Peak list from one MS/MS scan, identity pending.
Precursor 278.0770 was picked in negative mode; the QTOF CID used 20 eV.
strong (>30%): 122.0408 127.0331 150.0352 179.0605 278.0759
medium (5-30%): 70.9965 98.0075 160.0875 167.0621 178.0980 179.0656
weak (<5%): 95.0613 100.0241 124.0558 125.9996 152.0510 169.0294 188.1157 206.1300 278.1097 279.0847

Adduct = [M-H]-
Neutral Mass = 279.0842
Precursor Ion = C13H13FN3OS-
Fragments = 167.0621 C8H8FN2O-, 127.0331 C5H7N2S-, 122.0408 C7H5FN-
Formula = C13H14FN3OS
Rdbe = 8
Groups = urea; benzene ring; thiazole; aryl fluoride
Name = 1-[(4-fluorophenyl)methyl]-3-[(4-methyl-1,3-thiazol-5-yl)methyl]urea
Smiles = Cc1ncsc1CNC(=O)NCc1ccc(F)cc1
